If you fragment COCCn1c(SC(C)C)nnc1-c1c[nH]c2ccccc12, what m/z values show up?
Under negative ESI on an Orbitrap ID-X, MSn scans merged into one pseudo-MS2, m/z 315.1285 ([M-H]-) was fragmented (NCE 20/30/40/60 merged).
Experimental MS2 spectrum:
Low [below 5%]: 227.039 [C11H7N4S-]	240.047. Mid [5-30%]: 57.976	65.014	173.018	214.032 [C10H6N4S-]	241.055 [C12H9N4S-]	257.050 [C12H9N4OS-]	273.081 [C13H13N4OS-]	315.128 [C16H19N4OS-]. High [above 30% of base peak]: 141.046	272.073 [C13H12N4OS-].
